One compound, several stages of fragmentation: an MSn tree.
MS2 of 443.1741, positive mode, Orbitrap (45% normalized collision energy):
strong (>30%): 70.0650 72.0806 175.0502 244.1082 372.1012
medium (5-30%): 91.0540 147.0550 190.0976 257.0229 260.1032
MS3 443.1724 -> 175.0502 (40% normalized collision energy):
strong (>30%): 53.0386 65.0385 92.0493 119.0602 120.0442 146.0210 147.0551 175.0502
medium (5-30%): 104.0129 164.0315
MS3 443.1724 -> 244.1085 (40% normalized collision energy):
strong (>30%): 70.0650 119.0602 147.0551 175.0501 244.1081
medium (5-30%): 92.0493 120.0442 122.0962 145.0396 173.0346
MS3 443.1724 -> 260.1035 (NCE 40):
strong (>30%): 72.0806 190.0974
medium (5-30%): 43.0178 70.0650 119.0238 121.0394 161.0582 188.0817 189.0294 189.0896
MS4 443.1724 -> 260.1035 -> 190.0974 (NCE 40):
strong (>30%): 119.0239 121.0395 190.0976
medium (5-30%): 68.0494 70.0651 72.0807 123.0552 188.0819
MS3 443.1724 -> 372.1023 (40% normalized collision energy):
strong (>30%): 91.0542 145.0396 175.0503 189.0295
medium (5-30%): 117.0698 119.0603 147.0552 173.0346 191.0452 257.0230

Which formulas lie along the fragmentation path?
C22H27N4O4S+ -(C13H20N2O2S)-> C9H7N2O2+
C22H27N4O4S+ -(C9H13NO2S)-> C13H14N3O2+
C22H27N4O4S+ -(C4H9N)-> C18H18N3O4S+
{"adduct": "[M+H]+", "formula": "C22H26N4O4S", "name": "2-METHYL-N-(3-PHENYLPROPYL)-5-[4-(PYRROLIDINE-1-CARBONYL)-1H-PYRAZOL-5-YL]FURAN-3-SULFONAMIDE", "smiles": "c1(CCCNS(=O)(=O)c2cc(-c3[nH]ncc3C(=O)N3CCCC3)oc2C)ccccc1"}
